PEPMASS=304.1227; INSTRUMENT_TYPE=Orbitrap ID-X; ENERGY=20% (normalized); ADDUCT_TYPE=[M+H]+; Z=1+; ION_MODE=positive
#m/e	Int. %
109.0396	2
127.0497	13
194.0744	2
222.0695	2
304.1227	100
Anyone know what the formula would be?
C14H17N5OS
Putative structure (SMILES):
Cn1cnc(C(=O)N2CC3CN(c4nccs4)CC3C2)c1
